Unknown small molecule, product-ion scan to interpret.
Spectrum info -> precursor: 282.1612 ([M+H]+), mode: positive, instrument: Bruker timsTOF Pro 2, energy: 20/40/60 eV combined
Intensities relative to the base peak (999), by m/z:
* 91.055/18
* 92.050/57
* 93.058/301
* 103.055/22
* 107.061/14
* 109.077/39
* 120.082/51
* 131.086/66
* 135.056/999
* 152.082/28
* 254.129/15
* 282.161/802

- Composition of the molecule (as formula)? C17H19N3O
- Write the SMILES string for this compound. O=C(NCc1cccnc1)NC1(c2ccccc2)CCC1
